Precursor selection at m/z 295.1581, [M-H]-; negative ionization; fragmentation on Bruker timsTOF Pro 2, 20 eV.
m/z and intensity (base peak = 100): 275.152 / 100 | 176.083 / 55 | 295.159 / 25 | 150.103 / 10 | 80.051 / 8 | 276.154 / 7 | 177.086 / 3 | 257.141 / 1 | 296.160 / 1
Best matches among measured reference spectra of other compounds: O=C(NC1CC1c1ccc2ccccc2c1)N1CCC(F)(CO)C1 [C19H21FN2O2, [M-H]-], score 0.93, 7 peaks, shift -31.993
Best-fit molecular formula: C14H21FN4O2
Identify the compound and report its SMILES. CC(C)(C)c1ccc(NC(=O)N2CCC(F)(CO)C2)nn1
What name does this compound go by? N-(6-tert-butylpyridazin-3-yl)-3-fluoro-3-(hydroxymethyl)pyrrolidine-1-carboxamide
